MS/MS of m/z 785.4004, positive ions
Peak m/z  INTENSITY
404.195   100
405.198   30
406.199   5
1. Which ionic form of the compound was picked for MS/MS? [2M+Na]+
2. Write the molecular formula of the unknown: C22H27N3O3
3. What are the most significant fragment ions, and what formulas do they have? 404.195 C22H27N3NaO3+
4. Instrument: Bruker timsTOF Pro 2
5. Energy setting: 20 eV
6. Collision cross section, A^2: 284.5
